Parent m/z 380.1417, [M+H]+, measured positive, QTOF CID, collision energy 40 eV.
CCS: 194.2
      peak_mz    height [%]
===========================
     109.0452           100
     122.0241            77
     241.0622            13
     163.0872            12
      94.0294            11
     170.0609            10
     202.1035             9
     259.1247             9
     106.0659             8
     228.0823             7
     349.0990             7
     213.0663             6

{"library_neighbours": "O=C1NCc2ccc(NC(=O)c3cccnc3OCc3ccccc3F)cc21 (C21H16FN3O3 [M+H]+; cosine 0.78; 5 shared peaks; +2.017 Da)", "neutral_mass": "379.1332", "formula": "C21H18FN3O3", "neutral_losses": "CH5N (methylamine) to 349.0990", "diagnostic_ions": "109.0452 = fluorobenzyl", "smiles": "CNC(=O)c1cccc(NC(=O)c2cccnc2OCc2ccccc2F)c1"}
